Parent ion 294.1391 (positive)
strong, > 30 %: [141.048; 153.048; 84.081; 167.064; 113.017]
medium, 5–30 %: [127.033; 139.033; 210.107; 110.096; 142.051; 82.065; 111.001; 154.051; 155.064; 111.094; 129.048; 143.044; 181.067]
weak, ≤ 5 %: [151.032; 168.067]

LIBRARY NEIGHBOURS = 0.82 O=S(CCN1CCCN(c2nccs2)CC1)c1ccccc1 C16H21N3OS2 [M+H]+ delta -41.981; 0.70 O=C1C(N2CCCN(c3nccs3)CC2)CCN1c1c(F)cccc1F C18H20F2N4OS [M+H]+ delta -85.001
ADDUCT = [M+H]+
FORMULA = C13H19N5OS
FRAGMENTS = 167.064 C8H11N2S+; 153.048 C7H9N2S+; 141.048 C6H9N2S+; 113.017 C4H5N2S+; 84.081 C5H10N+
SMILES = Cc1nc(C(C)N2CCCN(c3nccs3)CC2)no1
NAME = 1-[1-(5-methyl-1,2,4-oxadiazol-3-yl)ethyl]-4-(1,3-thiazol-2-yl)-1,4-diazepane
INSTRUMENT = Bruker timsTOF Pro 2
COLLISION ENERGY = 40 eV
CCS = 160.4
